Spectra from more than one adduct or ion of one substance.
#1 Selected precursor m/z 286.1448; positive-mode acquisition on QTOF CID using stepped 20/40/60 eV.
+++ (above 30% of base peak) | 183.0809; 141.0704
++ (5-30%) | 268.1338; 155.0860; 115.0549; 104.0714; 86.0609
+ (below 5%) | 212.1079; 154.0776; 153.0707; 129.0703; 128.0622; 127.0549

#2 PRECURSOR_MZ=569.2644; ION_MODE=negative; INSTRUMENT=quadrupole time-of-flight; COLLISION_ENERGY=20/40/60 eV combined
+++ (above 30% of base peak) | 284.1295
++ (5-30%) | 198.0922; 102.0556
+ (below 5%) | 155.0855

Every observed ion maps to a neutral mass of 285.1375 from 286.1448 as [M+H]+; 285.1358 from 569.2644 as [2M-H]-.
Anyone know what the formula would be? C17H19NO3. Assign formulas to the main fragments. from the [2M-H]- precursor, 284.1295 C17H18NO3-, 198.0922 C13H12NO-, 155.0855 C12H11-, 102.0556 C4H8NO2-. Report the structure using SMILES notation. c1cccc2ccc(CCC(=O)NCC(C)C(=O)O)cc12.
